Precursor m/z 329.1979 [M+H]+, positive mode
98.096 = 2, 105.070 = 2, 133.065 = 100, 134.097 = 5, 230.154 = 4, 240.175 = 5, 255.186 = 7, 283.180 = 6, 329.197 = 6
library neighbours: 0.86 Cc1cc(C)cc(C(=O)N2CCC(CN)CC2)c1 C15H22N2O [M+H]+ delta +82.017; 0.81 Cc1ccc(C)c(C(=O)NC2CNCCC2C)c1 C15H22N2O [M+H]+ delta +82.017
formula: C18H24N4O2
fragments: 230.154 C15H20NO+; 134.097 C9H12N+; 133.065 C9H9O+
rdbe: 9
smiles: Cc1ccc(C(=O)NC2CCCCC2n2cc(CO)nn2)c(C)c1
instrument: Bruker timsTOF Pro 2
collision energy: 20 eV
ccs: 182.3
